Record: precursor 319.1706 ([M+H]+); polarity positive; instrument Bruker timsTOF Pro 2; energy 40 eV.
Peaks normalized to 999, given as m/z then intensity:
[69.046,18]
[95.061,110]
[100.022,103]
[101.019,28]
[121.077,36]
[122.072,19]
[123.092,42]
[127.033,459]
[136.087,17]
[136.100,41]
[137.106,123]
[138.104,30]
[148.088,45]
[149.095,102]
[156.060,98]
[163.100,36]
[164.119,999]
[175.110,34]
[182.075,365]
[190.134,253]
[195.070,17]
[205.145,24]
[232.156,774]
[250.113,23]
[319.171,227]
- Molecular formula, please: C15H22N6S
- Proposed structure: CCc1nsc(N2CCN(c3ccnc(C(C)C)n3)CC2)n1
